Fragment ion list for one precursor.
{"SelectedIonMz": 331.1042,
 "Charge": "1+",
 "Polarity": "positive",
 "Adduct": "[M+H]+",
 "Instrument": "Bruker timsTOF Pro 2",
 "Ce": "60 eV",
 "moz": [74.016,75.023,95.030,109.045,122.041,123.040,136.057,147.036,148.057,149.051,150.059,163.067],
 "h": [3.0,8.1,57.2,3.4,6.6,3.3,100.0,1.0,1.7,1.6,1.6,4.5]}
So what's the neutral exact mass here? 330.0962. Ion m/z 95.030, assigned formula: C6H4F+. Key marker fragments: 109.045 = fluorobenzyl. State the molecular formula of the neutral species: C13H16F2N4O2S. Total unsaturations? 7. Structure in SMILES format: Cc1c(NS(=O)(=O)CCCCF)nnn1-c1ccc(F)cc1. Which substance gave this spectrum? 4-fluoro-N-[1-(4-fluorophenyl)-5-methyl-1H-1,2,3-triazol-4-yl]butane-1-sulfonamide.
